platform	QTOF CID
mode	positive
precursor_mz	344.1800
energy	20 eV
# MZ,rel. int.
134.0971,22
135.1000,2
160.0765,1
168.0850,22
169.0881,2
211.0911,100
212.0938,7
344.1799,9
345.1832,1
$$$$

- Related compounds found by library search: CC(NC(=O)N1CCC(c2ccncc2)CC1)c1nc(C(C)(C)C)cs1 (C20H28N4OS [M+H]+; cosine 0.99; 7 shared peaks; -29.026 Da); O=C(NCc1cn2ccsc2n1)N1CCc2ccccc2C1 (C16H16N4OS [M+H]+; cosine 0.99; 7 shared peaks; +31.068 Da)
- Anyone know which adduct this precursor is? [M+H]+
- Elemental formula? C19H25N3OS
- Please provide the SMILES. CC(NC(=O)N1CCc2ccccc2C1)c1nc(C(C)(C)C)cs1
